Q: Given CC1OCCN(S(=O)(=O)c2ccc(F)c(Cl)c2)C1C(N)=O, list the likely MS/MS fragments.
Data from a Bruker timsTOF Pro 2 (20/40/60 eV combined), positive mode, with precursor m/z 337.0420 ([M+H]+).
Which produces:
{"ions": [[292.021, 100], [98.060, 83], [128.991, 6], [100.076, 4]]}
